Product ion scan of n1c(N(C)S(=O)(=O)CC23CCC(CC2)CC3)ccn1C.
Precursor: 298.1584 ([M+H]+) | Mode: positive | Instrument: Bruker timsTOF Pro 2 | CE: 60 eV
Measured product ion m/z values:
STRONG, above 30% of base peak: [110.0719 / 81.0701 / 79.0545]
MEDIUM, 5-30%: [112.0875 / 97.0640 / 96.0562 / 83.0605 / 77.0387 / 67.0543]
WEAK, below 5%: [95.0859 / 95.0604 / 82.0524 / 65.0390]
